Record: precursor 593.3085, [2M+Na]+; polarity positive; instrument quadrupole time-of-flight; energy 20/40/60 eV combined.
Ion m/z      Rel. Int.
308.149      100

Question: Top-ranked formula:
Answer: C15H19N5O
Question: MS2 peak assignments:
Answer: 308.149 C15H19N5NaO+
Question: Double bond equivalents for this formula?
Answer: 9
